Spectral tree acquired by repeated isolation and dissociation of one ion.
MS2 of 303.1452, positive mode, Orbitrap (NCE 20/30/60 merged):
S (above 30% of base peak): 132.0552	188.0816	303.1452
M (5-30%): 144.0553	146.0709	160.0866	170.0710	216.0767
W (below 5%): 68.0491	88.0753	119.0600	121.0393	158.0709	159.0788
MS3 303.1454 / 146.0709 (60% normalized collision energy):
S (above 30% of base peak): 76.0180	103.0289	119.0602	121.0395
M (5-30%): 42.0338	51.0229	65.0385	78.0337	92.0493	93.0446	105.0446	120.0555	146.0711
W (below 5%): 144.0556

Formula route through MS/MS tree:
C15H19N4O3+, minus C7H11NO3 gives C8H8N3+
Fragmented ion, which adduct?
[M+H]+
State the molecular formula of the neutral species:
C15H18N4O3
Which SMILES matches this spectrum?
N#Cc1ccnc(N2CCOC(C(=O)N3CCOCC3)C2)c1
